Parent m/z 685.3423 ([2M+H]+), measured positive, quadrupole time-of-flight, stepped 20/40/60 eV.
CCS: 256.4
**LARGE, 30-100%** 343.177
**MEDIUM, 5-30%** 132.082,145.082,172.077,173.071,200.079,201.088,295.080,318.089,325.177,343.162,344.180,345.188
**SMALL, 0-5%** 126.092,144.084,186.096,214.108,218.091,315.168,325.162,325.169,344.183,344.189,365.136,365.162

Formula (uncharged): C18H22N4O3
double_bond_equivalents: 10
Compound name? 3-{N-cyclopropyl-1-[5-methyl-1-(4-methylphenyl)-1H-1,2,3-triazol-4-yl]formamido}-2-methylpropanoic acid
Which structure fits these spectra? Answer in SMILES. Cc1ccc(-n2nnc(C(=O)N(CC(C)C(=O)O)C3CC3)c2C)cc1
